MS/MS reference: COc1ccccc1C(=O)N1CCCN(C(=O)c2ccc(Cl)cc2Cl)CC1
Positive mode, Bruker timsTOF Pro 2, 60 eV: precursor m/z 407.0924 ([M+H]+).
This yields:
<77.039, 0.42>
<79.054, 0.06>
<92.026, 0.10>
<105.034, 0.03>
<120.021, 0.04>
<135.044, 1.00>
<172.957, 0.02>
Ion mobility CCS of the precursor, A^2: 189.5
